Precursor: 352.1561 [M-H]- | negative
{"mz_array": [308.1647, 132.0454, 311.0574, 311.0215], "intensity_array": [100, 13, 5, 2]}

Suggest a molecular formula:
C21H23NO4
Precursor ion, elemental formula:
C21H22NO4-
Q: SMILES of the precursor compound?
COCc1ccccc1C(=O)N1CCC(C(=O)O)(c2ccccc2)CC1
MS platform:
Bruker timsTOF Pro 2
CE:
20 eV
CCS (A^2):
212.2
